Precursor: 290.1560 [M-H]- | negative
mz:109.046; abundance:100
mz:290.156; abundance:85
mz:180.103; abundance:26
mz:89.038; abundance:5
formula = C17H22FNO2
fragments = 180.103 C10H14NO2-, 109.046 C7H6F-, 89.038 C7H5-
groups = amide; benzene ring; aryl fluoride
smiles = O=C(NC1(Cc2cccc(F)c2)CCC1)C1CCOCC1
instrument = Bruker timsTOF Pro 2
collision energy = stepped 20/40/60 eV
ccs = 169.7
